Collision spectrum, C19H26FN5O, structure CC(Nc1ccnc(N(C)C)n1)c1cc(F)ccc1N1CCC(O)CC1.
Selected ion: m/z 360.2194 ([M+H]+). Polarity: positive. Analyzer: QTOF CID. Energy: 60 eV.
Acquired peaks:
# mass/charge	I(rel) (%)	annotation
122.0720	17
135.0484	45	C8H6FN+
136.0562	32	C8H7FN+
138.0715	15	C8H9FN+
139.0984	38
148.0563	78	C9H7FN+
149.0636	42	C9H8FN+
150.0719	83	C9H9FN+
162.0721	100	C10H9FN+
163.0794	56	C10H10FN+
176.0876	25	C11H11FN+
178.1030	41	C11H13FN+
188.0874	19	C12H11FN+
189.0954	23	C12H12FN+
202.1029	22	C13H13FN+
204.1186	78	C13H15FN+
CCS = 189.4
